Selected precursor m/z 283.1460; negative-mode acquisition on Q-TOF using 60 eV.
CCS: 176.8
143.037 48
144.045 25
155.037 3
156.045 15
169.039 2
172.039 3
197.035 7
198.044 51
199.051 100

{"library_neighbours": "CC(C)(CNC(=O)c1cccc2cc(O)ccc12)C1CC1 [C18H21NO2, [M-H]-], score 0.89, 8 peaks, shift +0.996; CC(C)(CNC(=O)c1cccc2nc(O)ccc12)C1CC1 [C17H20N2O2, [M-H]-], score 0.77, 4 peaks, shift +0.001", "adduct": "[M-H]-", "formula": "C17H20N2O2", "precursor_ion": "C17H19N2O2-", "groups": "amide, benzene ring, pyridine", "smiles": "Oc1cc2cccc(C(=O)NCC(C)(C)C3CC3)c2cn1"}
